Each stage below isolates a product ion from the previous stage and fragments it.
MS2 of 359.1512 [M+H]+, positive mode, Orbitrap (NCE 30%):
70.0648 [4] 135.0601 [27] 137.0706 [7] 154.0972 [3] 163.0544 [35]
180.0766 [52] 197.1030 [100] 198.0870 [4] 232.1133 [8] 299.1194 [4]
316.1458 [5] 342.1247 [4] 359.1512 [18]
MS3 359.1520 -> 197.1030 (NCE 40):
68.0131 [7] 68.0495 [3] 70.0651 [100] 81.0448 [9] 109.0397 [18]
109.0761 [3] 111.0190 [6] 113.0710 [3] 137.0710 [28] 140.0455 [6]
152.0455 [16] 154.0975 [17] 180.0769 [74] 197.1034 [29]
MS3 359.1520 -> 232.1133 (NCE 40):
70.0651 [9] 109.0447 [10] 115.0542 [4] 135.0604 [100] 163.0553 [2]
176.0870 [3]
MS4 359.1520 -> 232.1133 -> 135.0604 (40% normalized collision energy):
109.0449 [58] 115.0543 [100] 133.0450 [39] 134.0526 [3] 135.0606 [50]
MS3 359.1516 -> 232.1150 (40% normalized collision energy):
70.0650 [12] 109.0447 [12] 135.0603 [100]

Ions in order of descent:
C18H20FN4O3+ -(C10H7FO)-> C8H13N4O2+
C18H20FN4O3+ -(C4H5N3O2)-> C14H15FNO+ -(C5H7NO)-> C9H8F+
Formula: C18H19FN4O3
Smiles: C1(NC(=O)CC=Cc2ccccc2F)CCN(c2cc(=O)[nH]c(=O)[nH]2)C1
